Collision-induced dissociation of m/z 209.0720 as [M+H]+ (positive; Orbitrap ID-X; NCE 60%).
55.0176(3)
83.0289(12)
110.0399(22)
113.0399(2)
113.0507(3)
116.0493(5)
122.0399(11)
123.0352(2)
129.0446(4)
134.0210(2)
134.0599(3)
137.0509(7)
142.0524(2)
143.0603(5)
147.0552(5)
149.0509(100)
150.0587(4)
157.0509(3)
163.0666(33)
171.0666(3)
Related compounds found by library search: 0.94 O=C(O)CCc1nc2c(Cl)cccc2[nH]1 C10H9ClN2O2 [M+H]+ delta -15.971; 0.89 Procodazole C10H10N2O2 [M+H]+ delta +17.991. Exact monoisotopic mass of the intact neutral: 208.0648. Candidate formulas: C10H9FN2O2 (-0.4 ppm), C11H13O2P (-2.8 ppm), C12H13ClO (-3.7 ppm), C5H10ClFN6 (+3.7 ppm). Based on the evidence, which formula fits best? C10H9FN2O2. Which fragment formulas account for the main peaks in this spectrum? 163.0666 C9H8FN2+, 149.0509 C8H6FN2+, 137.0509 C7H6FN2+. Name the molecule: 3-(4-fluoro-1H-1,3-benzodiazol-2-yl)propanoic acid. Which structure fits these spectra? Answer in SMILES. OC(=O)CCc1nc2c(F)cccc2[nH]1.
